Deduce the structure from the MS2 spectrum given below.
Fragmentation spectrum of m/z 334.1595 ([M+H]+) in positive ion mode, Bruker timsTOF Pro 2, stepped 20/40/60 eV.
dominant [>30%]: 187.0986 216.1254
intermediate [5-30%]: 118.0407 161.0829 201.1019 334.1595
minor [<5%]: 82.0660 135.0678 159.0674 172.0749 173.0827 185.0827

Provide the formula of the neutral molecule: C15H17F2N7. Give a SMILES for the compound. Cc1cc(C#N)nc(N2CCN(Cc3nccn3C(F)F)CC2)n1.
